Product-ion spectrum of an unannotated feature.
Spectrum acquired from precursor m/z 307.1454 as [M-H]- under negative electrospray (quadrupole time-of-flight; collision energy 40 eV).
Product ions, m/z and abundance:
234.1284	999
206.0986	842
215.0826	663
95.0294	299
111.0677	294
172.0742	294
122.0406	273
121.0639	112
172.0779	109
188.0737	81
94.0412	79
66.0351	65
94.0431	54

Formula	C16H21FN2O3
Smiles	c1cc(C(NC(=O)C2CCOC(CC)C2)C(N)=O)ccc1F
Name	2-[(2-ethyloxan-4-yl)formamido]-2-(4-fluorophenyl)acetamide
